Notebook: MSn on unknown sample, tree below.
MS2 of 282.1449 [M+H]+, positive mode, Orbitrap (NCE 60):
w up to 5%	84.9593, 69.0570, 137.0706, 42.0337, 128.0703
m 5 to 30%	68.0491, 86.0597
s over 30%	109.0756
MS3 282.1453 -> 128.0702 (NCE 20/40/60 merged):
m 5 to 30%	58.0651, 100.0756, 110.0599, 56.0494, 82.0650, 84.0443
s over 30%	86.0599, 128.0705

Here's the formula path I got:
C13H20N3O4+ -(C7H10N2O2)-> C6H10NO2+
{"formula": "C13H19N3O4", "smiles": "Cc1n[nH]c(C)c1CC(=O)N1CCOC(CC(=O)O)C1", "name": "2-{4-[2-(3,5-dimethyl-1H-pyrazol-4-yl)acetyl]morpholin-2-yl}acetic acid"}
